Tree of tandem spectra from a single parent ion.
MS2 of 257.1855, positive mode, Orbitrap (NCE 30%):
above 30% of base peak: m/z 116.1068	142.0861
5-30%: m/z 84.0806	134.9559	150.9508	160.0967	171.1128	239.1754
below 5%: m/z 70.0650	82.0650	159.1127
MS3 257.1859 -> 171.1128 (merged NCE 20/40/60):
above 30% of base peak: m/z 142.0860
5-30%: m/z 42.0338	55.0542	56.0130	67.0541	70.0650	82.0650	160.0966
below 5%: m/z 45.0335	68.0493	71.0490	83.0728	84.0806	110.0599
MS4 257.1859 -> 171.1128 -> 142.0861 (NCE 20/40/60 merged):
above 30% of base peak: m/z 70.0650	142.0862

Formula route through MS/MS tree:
C13H25N2O3+ -(C5H10O)-> C8H15N2O2+ -(CH3N)-> C7H12NO2+
Question: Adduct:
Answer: [M+H]+
Question: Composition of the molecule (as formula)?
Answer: C13H24N2O3
Question: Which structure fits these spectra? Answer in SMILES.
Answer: COC1CCCN(C(=O)NCCC2(O)CCC2)C1
